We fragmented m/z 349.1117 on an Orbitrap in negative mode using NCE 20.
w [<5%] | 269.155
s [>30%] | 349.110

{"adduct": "[M-H]-", "formula": "C18H22O5S", "precursor_ion": "C18H21O5S-", "class": "Lipids and lipid-like molecules > Steroids and steroid derivatives > Sulfated steroids", "name": "Estrone sulfate", "smiles": "CC12CCC3c4ccc(OS(=O)(=O)O)cc4CCC3C1CCC2=O"}
